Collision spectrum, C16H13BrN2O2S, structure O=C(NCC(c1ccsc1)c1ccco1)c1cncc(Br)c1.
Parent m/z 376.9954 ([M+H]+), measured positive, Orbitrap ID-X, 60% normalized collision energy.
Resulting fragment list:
93.0333 [23%]; 97.0105 [6%]; 109.0105 [100%]; 115.0540 [21%]; 134.0182 [6%]; 149.0417 [5%]; 155.9442 [19%]; 156.9520 [63%]; 173.9548 [12%]; 183.9392 [45%]; 188.9418 [10%]; 212.9657 [12%]
